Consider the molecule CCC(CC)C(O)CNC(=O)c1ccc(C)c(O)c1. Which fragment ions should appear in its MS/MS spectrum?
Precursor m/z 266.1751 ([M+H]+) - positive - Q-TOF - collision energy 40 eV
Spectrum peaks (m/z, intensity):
77.0396; 21.5 C6H5+
79.0551; 17.5 C6H7+
107.0496; 42.1 C7H7O+
109.0651; 4.2 C7H9O+
135.0449; 100.0 C8H7O2+
